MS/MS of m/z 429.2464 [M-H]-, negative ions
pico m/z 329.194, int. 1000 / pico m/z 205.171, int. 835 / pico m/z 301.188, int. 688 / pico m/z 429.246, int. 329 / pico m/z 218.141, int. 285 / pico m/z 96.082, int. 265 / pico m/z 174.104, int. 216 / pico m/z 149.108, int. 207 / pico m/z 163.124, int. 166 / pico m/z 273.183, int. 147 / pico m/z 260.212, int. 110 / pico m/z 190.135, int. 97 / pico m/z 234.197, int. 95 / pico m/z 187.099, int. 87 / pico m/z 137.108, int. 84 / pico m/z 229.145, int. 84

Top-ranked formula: C19H30N10O2
Annotate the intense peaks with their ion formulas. 329.194 C14H21N10-, 273.183 C14H21N6-
Compound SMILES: CC(C)(C)n1cc(CN(Cc2cn(CC(=O)O)nn2)Cc2cn(C(C)(C)C)nn2)nn1
What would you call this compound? BTTAA
MS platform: Orbitrap ID-X
CE: 30% (normalized)
